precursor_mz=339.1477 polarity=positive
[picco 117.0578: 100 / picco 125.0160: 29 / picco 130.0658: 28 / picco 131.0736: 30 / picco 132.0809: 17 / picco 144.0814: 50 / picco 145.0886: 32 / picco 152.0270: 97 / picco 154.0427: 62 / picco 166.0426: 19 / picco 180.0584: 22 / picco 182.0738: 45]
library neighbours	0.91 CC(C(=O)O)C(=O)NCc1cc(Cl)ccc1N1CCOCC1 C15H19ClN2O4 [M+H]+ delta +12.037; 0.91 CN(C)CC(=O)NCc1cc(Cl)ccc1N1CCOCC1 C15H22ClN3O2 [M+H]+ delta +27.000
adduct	[M+H]+
neutral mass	338.1397
candidate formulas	C17H23ClN2O3 (+2.1 ppm), C16H23N2O4P (+2.6 ppm), C9H20FN8O3P (+7.2 ppm), C12H20F6N2O2 (-7.3 ppm), C18H18N4O3 (+7.5 ppm); 55 CHNOPSFCl formulas within 10 ppm
formula	C17H23ClN2O3
fragments	182.0738 C10H13ClN+, 154.0427 C8H9ClN+, 152.0270 C8H7ClN+, 144.0814 C10H10N+, 117.0578 C8H7N+
rdbe	7
smiles	O=C(NCc1cc(Cl)ccc1N1CCOCC1)C1CCOCC1
instrument	Bruker timsTOF Pro 2
collision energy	60 eV
ccs	180.5
